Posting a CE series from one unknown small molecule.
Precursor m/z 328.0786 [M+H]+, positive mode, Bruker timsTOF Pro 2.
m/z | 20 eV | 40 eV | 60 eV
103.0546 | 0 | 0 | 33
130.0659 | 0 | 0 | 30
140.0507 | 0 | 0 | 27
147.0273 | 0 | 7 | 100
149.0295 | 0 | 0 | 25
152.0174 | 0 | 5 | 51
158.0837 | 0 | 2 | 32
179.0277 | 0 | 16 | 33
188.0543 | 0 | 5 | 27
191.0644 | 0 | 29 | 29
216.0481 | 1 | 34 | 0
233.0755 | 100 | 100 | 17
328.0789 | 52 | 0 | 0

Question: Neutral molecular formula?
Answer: C13H17N3O3S2
Question: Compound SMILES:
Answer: CNS(=O)(=O)Cc1nc2sc3c(c2c(=O)[nH]1)CCCCC3
